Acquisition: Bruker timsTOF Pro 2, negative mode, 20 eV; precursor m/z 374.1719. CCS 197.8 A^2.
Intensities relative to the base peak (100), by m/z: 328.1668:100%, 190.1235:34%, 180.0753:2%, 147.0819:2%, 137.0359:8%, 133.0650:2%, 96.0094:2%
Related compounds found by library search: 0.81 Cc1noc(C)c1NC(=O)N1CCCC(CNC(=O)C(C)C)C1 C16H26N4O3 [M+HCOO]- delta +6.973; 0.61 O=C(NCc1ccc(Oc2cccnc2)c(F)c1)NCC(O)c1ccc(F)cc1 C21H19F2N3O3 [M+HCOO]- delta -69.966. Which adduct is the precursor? [M+HCOO]-. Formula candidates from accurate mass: C18H23N3O3 (-0.7 ppm), C10H27N5O5S (+1.2 ppm), C16H28NO4P (-5.8 ppm), C11H28N3O6P (+6.5 ppm), C14H27N5S2 (+8.8 ppm); 34 CHNOPSFCl formulas within 10 ppm. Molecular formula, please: C18H23N3O3. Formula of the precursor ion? C19H24N3O5-. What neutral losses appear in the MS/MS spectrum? CH2O2 (formic acid from the adduct) to 328.1668. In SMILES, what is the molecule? CCc1ccc(C2CN(C(=O)NCc3cc(C)no3)CCO2)cc1.
